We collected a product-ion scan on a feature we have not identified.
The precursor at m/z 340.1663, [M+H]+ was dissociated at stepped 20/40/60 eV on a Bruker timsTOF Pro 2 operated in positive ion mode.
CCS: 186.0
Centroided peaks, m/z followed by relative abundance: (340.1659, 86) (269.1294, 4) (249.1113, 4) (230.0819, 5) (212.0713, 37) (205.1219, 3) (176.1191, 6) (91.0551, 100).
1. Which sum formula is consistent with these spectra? C19H21N3O3
2. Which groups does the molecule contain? amide; lactam; benzene ring; pyridine; piperazine
3. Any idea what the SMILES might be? CC1CN(C(=O)c2ccc(OCc3ccccc3)cn2)CC(=O)N1C
